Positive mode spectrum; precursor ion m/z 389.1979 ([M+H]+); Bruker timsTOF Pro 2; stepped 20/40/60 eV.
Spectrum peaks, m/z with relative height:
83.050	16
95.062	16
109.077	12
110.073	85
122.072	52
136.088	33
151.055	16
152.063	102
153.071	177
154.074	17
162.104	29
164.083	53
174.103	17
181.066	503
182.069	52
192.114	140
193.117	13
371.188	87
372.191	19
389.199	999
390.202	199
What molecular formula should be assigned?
C23H24N4O2
Identify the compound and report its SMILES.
Cc1nccc(NC2COCCC2NC(=O)c2ccc(-c3ccccc3)cc2)n1
